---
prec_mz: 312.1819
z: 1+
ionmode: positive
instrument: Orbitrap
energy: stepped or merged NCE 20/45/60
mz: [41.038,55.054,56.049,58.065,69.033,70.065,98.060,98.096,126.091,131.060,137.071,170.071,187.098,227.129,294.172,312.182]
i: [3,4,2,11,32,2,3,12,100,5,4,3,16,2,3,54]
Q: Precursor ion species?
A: [M+H]+
Q: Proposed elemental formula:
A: C17H21N5O
Q: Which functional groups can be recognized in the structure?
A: lactam; aniline nitrogen; pyridine; pyrimidine
Q: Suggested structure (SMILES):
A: c1ccnc(-c2cc(NC(C)CN3CCCC3=O)nc(C)n2)c1
